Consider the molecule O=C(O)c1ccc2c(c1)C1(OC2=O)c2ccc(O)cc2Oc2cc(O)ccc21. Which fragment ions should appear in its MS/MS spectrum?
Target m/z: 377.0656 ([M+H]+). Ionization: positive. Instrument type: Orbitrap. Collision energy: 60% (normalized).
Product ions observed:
377.066 (100.0) (C21H13O7+); 333.076 (45.2) (C20H13O5+); 287.071 (43.7) (C19H11O3+); 331.060 (39.2) (C20H11O5+); 231.081 (20.0); 315.065 (17.0) (C20H11O4+); 259.076 (14.4) (C18H11O2+); 289.086 (11.2) (C19H13O3+); 271.075 (9.3) (C19H11O2+); 286.063 (8.5) (C19H10O3+); 303.066 (8.5) (C19H11O4+); 203.085 (8.3)
